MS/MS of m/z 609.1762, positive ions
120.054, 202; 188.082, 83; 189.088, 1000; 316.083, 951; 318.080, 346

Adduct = [2M+Na]+
Formula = C14H16ClN3O2
Smiles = Cn1ccc(NC(=O)C(C)(C)Oc2ccc(Cl)cc2)n1
Instrument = Bruker timsTOF Pro 2
Collision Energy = 40 eV
Ccs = 258.8
